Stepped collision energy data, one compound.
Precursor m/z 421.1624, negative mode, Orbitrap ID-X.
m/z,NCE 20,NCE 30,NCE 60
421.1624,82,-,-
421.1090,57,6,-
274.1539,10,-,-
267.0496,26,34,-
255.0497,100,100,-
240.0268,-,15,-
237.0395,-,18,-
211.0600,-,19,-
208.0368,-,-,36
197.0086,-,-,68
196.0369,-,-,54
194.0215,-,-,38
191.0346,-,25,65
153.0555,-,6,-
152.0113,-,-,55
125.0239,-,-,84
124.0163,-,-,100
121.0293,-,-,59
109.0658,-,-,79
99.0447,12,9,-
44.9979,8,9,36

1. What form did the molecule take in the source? [M+Cl]-
2. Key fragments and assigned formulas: 211.0600 C10H11O5-, 125.0239 C6H5O3-, 124.0163 C6H4O3-, 121.0293 C7H5O2-, 109.0658 C7H9O-, 99.0447 C5H7O2-, 44.9979 CHO2-
3. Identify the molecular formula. C19H30O8
4. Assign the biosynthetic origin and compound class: Terpenoids / Apocarotenoids
5. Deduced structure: CC1=CC(=O)CC(C)(C)C1C=CC(CO)OC1OC(CO)C(O)C(O)C1O
